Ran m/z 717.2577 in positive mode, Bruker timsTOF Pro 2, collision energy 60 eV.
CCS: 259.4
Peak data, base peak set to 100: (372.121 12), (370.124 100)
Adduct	[2M+Na]+
Formula	C14H25N3O3S2
Groups	amide, sulfonamide, thioether, piperidine, pyrrolidine
Smiles	O=C(C1CCCN1S(=O)(=O)N1CCCCC1)N1CCSCC1
Name	4-[1-(piperidine-1-sulfonyl)pyrrolidine-2-carbonyl]thiomorpholine
